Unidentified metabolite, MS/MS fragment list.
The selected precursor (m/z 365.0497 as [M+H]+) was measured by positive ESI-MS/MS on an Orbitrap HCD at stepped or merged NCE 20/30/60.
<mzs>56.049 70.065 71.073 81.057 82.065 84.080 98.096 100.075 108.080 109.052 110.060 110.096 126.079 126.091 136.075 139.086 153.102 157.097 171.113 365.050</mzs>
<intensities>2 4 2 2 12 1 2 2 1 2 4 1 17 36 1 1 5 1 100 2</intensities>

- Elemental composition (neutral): C14H18Cl2N2O3S
- Predicted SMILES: [O-][S+](CCN1CCCC(O)(C(N)=O)C1)c1cc(Cl)ccc1Cl
